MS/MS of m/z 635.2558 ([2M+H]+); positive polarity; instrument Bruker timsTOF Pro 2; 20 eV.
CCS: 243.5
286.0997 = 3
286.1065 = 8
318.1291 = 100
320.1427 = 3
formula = C15H18F3NO3
